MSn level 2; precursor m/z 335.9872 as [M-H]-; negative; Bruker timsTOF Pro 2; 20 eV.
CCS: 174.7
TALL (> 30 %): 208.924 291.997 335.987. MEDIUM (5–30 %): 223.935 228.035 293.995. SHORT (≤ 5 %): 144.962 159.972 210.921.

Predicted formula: C12H13Cl2NO4S
Neutral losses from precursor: CO2 (carbon dioxide) to 291.997
Putative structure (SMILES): OC(=O)C1CCN(S(=O)(=O)c2cc(Cl)cc(Cl)c2)CC1
